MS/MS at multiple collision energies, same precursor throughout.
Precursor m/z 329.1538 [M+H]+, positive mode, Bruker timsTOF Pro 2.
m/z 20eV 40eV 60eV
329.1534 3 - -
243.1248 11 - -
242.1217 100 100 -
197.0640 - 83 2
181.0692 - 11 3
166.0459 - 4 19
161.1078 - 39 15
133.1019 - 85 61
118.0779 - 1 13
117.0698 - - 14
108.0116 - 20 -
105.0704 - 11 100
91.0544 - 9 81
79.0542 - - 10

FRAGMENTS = 242.1217 C12H20NO2S+, 197.0640 C10H13O2S+, 181.0692 C10H13OS+, 166.0459 C9H10OS+, 133.1019 C10H13+, 118.0779 C9H10+, 117.0698 C9H9+, 108.0116 C2H6NO2S+
FORMULA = C15H24N2O4S
SMILES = CC(C)(C)c1ccc(S(=O)(=O)CCNC(=O)NCCO)cc1
